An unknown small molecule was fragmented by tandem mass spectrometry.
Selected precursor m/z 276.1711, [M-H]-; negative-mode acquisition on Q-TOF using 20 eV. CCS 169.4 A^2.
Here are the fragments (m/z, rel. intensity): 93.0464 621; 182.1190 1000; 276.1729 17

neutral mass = 277.1790
precursor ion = C15H22N3O2-
fragments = 182.1190 C10H16NO2-, 93.0464 C5H5N2-
formula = C15H23N3O2
rdbe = 6
groups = alcohol; urea; pyridine
smiles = CC(CO)(NC(=O)Nc1ccncc1)C1CCCCC1
name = 1-(2-cyclohexyl-1-hydroxypropan-2-yl)-3-(pyridin-4-yl)urea
